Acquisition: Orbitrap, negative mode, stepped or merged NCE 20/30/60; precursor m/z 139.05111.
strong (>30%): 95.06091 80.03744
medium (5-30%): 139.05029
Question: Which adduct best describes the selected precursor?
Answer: [M-H]-
Question: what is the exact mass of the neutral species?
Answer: 140.0586
Question: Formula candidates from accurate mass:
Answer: C6H8N2O2 (-1.4 ppm)
Question: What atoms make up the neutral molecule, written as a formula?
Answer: C6H8N2O2
Question: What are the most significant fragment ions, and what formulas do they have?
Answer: 95.06091 C5H7N2-, 80.03744 C4H4N2-
Question: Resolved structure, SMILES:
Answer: CCc1ncc(C(=O)O)[nH]1
Question: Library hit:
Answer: 2-Ethyl-1H-imidazole-4-carboxylic acid
